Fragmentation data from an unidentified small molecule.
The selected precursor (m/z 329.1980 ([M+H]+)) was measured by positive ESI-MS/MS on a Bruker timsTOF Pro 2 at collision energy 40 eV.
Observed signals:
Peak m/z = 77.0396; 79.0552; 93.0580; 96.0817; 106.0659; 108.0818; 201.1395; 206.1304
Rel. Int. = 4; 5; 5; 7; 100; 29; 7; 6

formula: C18H24N4O2
smiles: n1cccc(CN2CCCC(O)(Cc3nc(C4CC4)no3)C2)c1C
